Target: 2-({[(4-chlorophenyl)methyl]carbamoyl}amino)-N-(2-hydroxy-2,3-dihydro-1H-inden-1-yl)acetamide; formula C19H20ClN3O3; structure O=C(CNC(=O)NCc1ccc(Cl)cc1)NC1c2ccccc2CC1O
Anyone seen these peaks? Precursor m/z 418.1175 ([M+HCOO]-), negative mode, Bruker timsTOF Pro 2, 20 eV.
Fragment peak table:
Tall (above 30% of base peak) | 372.1128 [C19H19ClN3O3-] 205.0983 [C11H13N2O2-]
Medium (5-30%) | 223.0289 [C10H8ClN2O2-]
Short (below 5%) | 187.0892
